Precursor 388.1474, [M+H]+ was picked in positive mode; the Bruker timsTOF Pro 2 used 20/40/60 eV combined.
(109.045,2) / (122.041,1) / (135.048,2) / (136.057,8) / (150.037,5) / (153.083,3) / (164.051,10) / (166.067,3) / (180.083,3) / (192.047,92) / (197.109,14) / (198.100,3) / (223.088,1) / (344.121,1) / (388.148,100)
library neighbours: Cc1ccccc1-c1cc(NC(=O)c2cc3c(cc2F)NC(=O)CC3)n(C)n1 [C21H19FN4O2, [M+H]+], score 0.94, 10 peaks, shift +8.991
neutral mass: 387.1394
formula: C20H19F2N3O3
smiles: O=C1CCc2cc(C(=O)Nc3cc(F)cc(N4CCOCC4)c3)c(F)cc2N1
